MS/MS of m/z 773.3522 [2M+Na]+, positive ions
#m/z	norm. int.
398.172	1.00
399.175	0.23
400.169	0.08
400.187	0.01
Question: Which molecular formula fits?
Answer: C16H29N3O5S
Question: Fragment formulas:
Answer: 398.172 C16H29N3NaO5S+
Question: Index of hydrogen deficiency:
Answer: 4
Question: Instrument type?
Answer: Bruker timsTOF Pro 2
Question: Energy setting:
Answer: 20/40/60 eV combined
Question: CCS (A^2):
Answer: 264.3
